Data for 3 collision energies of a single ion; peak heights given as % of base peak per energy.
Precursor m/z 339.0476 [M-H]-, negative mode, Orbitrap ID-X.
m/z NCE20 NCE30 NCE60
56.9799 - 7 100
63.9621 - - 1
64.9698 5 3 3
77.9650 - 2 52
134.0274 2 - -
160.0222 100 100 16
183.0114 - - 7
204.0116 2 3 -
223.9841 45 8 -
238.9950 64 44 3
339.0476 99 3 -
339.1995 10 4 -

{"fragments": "238.9950 C9H7N2O2S2-, 223.9841 C9H6NO2S2-, 160.0222 C9H6NS-, 77.9650 NO2S-", "formula": "C14H16N2O4S2", "smiles": "CC(C)C(NS(=O)(=O)c1cnc(-c2ccccc2)s1)C(=O)O"}
